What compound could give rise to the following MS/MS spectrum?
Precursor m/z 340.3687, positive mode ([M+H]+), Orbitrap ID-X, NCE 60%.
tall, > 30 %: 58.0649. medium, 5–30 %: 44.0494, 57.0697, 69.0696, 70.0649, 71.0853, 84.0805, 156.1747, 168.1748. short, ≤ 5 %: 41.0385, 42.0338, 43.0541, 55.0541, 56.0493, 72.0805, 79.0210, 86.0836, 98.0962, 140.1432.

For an [M+H]+ ion, the uncharged species has mass 340.3687 - 1.0073 = 339.3614 Da.
At 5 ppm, C21H45N3 stands as the lone formula (error +0.2 ppm, RDBE 1).
Top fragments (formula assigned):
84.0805 C5H10N+, loss of C16H36N2
71.0853 C5H11+, loss of C16H35N3
70.0649 C4H8N+, loss of C17H38N2
69.0696 C5H9+, loss of C16H37N3
58.0649 C3H8N+, loss of C18H38N2
57.0697 C4H9+, loss of C17H37N3; butyl cation
44.0494 C2H6N+, loss of C19H40N2
Substructure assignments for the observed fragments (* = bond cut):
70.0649 *CC(C)(N)C*
What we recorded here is hexetidine, with formula C21H45N3 and SMILES CCCCC(CC)CN1CN(CC(CC)CCCC)CC(C)(N)C1.
